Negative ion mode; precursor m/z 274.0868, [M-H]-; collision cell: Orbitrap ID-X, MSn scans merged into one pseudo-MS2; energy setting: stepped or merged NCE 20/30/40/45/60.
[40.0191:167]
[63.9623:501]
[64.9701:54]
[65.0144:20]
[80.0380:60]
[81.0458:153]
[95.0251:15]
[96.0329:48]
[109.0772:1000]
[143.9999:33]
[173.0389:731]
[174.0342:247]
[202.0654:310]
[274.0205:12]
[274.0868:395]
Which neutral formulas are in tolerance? C10H17N3O4S (+0.4 ppm), C8H11F2N7O2 (-0.6 ppm), C10H14F5NO2 (-1.4 ppm), C9H15FN5O2P (-2.4 ppm), C7H15F2N3O6 (+4.3 ppm); 15 CHNOPSFCl formulas within 5 ppm. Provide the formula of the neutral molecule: C10H17N3O4S. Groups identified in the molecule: carboxylic acid, sulfonamide, imidazole. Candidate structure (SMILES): c1c(S(=O)(=O)N(C)C(C)C(=O)O)nc(C)n1CC.
